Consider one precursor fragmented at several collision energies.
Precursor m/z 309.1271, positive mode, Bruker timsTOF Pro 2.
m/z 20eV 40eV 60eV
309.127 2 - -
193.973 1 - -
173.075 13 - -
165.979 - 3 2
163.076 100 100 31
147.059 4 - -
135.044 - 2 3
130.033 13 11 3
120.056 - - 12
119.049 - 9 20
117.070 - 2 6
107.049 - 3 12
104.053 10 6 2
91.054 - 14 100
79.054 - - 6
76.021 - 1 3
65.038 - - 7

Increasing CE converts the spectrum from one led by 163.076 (C10H11O2+) to one led by 91.054 (C7H7+).
Adduct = [M+H]+
Fragments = 173.075 C7H13N2OS+, 163.076 C10H11O2+, 130.033 C5H8NOS+, 120.056 C8H8O+, 119.049 C8H7O+, 107.049 C7H7O+, 91.054 C7H7+
Formula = C15H20N2O3S
Smiles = CC(NC(=O)N1CCSCC1)c1ccc2c(c1)OCCO2
